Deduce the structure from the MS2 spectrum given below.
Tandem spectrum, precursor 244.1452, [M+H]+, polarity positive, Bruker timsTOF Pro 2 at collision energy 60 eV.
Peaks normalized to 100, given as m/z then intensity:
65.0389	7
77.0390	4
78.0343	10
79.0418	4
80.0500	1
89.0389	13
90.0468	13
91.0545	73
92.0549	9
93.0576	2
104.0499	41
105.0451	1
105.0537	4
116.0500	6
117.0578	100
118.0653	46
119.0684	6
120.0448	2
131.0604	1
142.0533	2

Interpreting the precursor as [M+H]+ gives M = 244.1452 - 1.0073, i.e. 243.1379 Da.
8 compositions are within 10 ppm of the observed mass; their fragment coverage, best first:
C14H17N3O +3.1 ppm, 94%
C7H14FN9 +9.5 ppm, 94%
C11H18FN3O2 -1.6 ppm, 34%
C12H22NO2P -3.7 ppm, 33%
While C14H17N3O and C7H14FN9 explain an equal share of the peaks, the assignment goes to C14H17N3O (+3.1 ppm, RDBE 8).
Subformula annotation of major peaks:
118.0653 C8H8N+, loss of C6H10N2O
117.0578 C8H7N+, loss of C6H11N2O
104.0499 C7H6N+, loss of C7H12N2O
90.0468 C7H6+, loss of C7H12N3O
89.0389 C7H5+, loss of C7H13N3O
We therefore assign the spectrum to CC(C)(C)c1noc(C2(c3cccnc3)CC2)n1, a compound of formula C14H17N3O.
